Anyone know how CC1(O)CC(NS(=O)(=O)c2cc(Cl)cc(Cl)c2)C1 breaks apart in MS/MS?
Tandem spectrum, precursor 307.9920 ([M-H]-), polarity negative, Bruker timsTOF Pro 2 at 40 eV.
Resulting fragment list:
- ABUNDANT (30-100%): 159.9726, 223.9346
- LESS ABUNDANT (5-30%): 77.9636, 144.9612
- LOW ABUNDANCE (0-5%): 158.9776, 160.9558, 208.9218, 249.9506
